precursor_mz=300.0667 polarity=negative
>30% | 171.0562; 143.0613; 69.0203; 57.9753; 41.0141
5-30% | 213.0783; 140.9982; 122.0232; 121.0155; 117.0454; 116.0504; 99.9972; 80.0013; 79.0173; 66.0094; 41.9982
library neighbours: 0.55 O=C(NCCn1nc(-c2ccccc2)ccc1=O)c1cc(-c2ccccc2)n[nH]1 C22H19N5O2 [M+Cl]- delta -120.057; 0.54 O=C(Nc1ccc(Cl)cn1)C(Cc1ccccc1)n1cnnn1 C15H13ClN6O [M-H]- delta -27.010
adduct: [M-H]-
formula: C12H11N7OS
fragments: 122.0232 C4H2N4O-, 121.0155 C4HN4O-, 116.0504 C8H6N-, 99.9972 C2H2N3S-, 79.0173 C3HN3-, 69.0203 CHN4-, 66.0094 C2N3-, 41.9982 CNO-
diagnostic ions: 41.9982 = cyanate
smiles: O=C(Nc1nncs1)C(Cc1ccccc1)n1cnnn1
instrument: Orbitrap ID-X
collision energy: NCE 60%
